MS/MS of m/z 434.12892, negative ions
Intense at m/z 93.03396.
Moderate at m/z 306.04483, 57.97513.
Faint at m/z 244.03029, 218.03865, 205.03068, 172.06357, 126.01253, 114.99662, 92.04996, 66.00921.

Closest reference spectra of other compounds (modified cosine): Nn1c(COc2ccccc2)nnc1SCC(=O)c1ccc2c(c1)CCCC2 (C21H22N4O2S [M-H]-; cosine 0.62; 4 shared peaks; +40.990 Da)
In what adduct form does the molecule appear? [M-H]-
Which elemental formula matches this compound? C22H21N5O3S
Elemental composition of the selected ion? C22H20N5O3S-
Main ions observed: 306.04483 C15H8N5OS-; 93.03396 C6H5O-
IHD? 15
Proposed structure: Cc1c(C(=O)CSc2n[nH]c(COc3ccccc3)n2)c(=O)n(-c2ccccc2)n1C
MS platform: Orbitrap ID-X
Collision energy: 60% (normalized)
